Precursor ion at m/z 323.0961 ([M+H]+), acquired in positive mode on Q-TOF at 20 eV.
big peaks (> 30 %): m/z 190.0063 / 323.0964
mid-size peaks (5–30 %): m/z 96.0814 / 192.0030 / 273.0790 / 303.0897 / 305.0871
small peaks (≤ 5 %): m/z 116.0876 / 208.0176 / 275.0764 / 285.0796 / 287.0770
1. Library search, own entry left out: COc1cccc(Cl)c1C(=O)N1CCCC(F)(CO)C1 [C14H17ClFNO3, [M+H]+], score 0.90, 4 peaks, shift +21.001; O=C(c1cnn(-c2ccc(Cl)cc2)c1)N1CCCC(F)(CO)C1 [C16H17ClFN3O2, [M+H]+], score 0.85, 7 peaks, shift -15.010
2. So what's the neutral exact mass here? 322.0884
3. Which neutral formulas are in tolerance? C16H16ClFN2O2 (+1.2 ppm), C13H17ClF2N2O3 (-2.3 ppm), C19H15ClN2O (+4.8 ppm); 70 CHNOPSFCl formulas within 10 ppm
4. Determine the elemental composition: C16H16ClFN2O2
5. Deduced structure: O=C(c1ccc(Cl)c2cccnc12)N1CCCC(F)(CO)C1
6. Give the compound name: [1-(5-chloroquinoline-8-carbonyl)-3-fluoropiperidin-3-yl]methanol
